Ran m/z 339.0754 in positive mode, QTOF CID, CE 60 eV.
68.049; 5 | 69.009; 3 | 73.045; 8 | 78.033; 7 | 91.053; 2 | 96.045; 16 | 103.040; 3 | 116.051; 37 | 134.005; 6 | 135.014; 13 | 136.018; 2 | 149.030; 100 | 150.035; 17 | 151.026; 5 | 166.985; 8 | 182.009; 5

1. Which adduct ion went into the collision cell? [M+H]+
2. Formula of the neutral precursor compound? C14H15FN4OS2
3. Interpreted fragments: 116.051 C5H7FNO+; 96.045 C5H6NO+; 73.045 C4H6F+
4. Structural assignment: CSc1ccc(-c2nsc(NC(=O)N3CCC(F)C3)n2)cc1
